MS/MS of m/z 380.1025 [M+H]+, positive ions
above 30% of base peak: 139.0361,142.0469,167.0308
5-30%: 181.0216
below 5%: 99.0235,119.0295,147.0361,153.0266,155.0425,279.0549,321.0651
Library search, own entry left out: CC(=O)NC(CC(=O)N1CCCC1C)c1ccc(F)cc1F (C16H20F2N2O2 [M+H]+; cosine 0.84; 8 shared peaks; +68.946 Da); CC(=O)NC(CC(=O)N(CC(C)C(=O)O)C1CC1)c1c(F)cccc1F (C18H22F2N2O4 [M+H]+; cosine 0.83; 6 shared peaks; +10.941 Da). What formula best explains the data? C18H13F4N3O2. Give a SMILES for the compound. CC(=O)NC(Cc1nc(-c2ccc(F)c(F)c2)no1)c1c(F)cccc1F. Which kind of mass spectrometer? Bruker timsTOF Pro 2. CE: 40 eV. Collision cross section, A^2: 183.2.
